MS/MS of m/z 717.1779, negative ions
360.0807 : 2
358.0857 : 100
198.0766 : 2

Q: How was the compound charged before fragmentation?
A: [2M-H]-
Q: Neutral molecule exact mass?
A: 359.0936
Q: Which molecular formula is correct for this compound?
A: C16H19ClFNO5
Q: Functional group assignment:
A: carboxylic acid, amide, methoxy, benzene ring, aryl fluoride, aryl chloride
Q: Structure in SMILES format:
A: COc1cc(F)c(C(=O)NCC(C(=O)O)C2CCOCC2)c(Cl)c1
Q: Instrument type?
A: Bruker timsTOF Pro 2
Q: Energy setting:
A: 20/40/60 eV combined
Q: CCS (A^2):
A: 247.0
